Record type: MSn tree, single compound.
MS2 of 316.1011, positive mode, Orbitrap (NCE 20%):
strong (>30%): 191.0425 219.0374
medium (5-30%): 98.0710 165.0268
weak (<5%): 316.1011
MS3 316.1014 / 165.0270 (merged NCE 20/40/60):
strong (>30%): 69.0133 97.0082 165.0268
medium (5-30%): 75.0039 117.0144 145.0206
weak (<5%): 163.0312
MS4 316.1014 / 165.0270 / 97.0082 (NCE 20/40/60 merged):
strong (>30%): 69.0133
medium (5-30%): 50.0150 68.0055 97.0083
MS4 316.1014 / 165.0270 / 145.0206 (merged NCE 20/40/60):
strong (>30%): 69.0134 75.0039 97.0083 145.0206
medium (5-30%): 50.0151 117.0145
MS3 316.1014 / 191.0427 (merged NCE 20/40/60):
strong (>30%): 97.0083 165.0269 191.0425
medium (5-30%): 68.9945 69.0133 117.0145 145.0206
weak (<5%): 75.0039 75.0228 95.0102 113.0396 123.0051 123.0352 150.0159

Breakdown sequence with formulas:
C12H13F3N5O2+, minus C7H9N3O gives C5H4F3N2O+, minus FH gives C5H3F2N2O+
C12H13F3N5O2+, minus C5H7N3O gives C7H6F3N2O+
Question: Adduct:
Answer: [M+H]+
Question: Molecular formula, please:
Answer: C12H12F3N5O2
Question: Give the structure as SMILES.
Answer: CC(C(=O)Nc1cnn(C)c1)n1nc(C(F)(F)F)ccc1=O
